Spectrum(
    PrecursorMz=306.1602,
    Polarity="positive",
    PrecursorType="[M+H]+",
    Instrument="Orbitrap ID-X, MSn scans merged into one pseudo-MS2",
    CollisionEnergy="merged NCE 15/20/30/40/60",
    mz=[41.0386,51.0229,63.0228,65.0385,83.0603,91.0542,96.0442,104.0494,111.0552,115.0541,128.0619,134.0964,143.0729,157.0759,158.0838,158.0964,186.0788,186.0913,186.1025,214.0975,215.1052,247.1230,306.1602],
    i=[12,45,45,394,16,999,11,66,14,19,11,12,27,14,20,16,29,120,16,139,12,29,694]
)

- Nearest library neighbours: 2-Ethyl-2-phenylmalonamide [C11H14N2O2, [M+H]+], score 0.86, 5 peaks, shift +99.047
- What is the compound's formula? C19H19N3O
- What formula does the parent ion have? C19H20N3O+
- Main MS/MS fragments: 214.0975 C12H12N3O+; 104.0494 C7H6N+; 91.0542 C7H7+
- Loss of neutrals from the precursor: C7H8 (toluene) to 214.0975
- SMILES: CN(Cc1ccccc1)Cc1cc(=O)nc(-c2ccccc2)[nH]1
